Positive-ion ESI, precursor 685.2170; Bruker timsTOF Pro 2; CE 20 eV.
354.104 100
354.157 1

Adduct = [2M+Na]+
Formula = C14H16F3N3O3
